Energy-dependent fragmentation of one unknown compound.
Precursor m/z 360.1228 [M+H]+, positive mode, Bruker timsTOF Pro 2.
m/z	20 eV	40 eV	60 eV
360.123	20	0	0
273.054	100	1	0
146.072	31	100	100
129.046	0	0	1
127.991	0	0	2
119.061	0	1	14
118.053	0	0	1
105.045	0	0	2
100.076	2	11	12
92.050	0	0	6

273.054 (C13H10ClN4O+) dominates at low energy and 146.072 (C8H8N3+) at high energy.
- Assign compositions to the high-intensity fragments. 273.054 C13H10ClN4O+; 146.072 C8H8N3+; 119.061 C7H7N2+; 100.076 C5H10NO+
- Neutral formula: C17H18ClN5O2
- SMILES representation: O=C(Nc1ccc2nc(CN3CCOCC3)[nH]c2c1)c1cc(Cl)c[nH]1
